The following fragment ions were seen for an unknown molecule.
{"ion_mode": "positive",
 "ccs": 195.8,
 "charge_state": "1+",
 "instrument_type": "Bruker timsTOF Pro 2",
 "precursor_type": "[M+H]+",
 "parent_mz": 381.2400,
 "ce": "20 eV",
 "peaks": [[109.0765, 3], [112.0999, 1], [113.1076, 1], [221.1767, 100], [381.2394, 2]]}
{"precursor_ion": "C21H29N6O+", "fragments": "221.1767 C12H21N4+, 109.0765 C6H9N2+", "formula": "C21H28N6O", "groups": "tertiary amine; benzene ring; piperazine; pyrazole", "smiles": "CCn1nccc1CN1CCN(C(C)c2nc(-c3ccc(C)cc3)no2)CC1"}
